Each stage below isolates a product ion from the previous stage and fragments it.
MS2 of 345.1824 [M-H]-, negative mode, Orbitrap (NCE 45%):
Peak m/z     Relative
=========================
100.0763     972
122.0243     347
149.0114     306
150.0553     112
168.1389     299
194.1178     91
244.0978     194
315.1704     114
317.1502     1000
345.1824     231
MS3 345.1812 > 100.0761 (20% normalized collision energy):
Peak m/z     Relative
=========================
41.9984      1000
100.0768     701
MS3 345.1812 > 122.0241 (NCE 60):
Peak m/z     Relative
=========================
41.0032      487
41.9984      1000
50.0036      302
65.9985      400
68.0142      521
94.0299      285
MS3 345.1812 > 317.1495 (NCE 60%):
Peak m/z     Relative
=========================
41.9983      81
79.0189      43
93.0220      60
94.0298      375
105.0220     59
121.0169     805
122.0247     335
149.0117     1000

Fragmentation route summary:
C19H25N2O4- -(C14H15NO3)-> C5H10NO-
C19H25N2O4- -(C13H21NO2)-> C6H4NO2-
C19H25N2O4- -(C2H4)-> C17H21N2O4-
formula: C19H26N2O4
smiles: CC(C)(C)C(=O)N1CCC(C(=O)Nc2ccc3c(c2)OCCO3)CC1
name: N-(2,3-dihydro-1,4-benzodioxin-6-yl)-1-(2,2-dimethylpropanoyl)piperidine-4-carboxamide
